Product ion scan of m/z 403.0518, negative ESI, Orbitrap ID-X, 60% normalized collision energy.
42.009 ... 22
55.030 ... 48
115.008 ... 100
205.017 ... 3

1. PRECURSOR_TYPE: [M+Cl]-
2. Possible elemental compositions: C15H20F3O3PS (+0.3 ppm), C14H17ClN6O2S (+0.5 ppm), C12H21N2O7PS (+4.6 ppm); 76 CHNOPSFCl formulas within 5 ppm
3. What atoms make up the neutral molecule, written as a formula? C14H17ClN6O2S
4. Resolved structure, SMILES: c1(Cl)ccc(N2CCOCC2)c(NC(=O)CSc2nnnn2C)c1
